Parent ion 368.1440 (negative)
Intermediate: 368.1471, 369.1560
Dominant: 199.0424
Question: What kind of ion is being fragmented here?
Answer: [M-H]-
Question: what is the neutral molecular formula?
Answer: C20H23N3O2S
Question: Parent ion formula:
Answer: C20H22N3O2S-
Question: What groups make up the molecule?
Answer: thioether; benzene ring
Question: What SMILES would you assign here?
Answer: c1cc(CCCSc2n[nH]c(=O)n2CC2CCCO2)c2ccccc2c1
Question: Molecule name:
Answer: 3-{[3-(naphthalen-1-yl)propyl]sulfanyl}-4-[(oxolan-2-yl)methyl]-4,5-dihydro-1H-1,2,4-triazol-5-one
Question: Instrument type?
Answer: Bruker timsTOF Pro 2
Question: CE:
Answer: 20 eV
Question: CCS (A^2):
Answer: 202.8
